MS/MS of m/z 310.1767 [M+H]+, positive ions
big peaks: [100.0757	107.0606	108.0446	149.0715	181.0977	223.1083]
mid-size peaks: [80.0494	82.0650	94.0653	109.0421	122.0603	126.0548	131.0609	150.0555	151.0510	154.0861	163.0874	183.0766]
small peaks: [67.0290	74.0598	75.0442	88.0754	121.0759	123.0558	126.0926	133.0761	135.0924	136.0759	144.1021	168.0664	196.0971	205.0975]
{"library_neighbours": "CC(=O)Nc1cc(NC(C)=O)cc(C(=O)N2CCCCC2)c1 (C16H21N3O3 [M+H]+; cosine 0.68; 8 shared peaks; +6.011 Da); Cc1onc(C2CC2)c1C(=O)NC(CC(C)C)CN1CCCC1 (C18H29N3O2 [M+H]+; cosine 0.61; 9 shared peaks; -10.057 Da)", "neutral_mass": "309.1689", "candidate_formulas": "C15H29ClFNS (+0.3 ppm), C15H23N3O4 (+1.8 ppm), C13H25F2N3OS (+2.5 ppm), C10H24ClN7O2 (+4.6 ppm), C10H21F2N7O2 (-9.9 ppm); 21 CHNOPSFCl formulas within 10 ppm", "formula": "C15H23N3O4", "fragments": "181.0977 C9H13N2O2+, 108.0446 C6H6NO+, 107.0606 C6H7N2+", "diagnostic_ions": "100.0757 = methylene-morpholinium", "name": "3-cyclopropyl-N-[1-hydroxy-3-(morpholin-4-yl)propan-2-yl]-5-methyl-1,2-oxazole-4-carboxamide", "smiles": "Cc1onc(C2CC2)c1C(=O)NC(CO)CN1CCOCC1", "instrument": "Bruker timsTOF Pro 2", "collision_energy": "40 eV", "ccs": "172.0"}
